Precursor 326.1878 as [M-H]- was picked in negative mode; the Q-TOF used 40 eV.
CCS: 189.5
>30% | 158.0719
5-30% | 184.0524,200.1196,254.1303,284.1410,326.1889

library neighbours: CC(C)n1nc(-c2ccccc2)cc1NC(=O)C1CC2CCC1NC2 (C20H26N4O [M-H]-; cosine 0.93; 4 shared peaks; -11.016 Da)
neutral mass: 327.1947
formula: C19H25N3O2
name: 2-methyl-N-[3-phenyl-1-(propan-2-yl)-1H-pyrazol-5-yl]oxane-3-carboxamide
smiles: CC1OCCCC1C(=O)Nc1cc(-c2ccccc2)nn1C(C)C
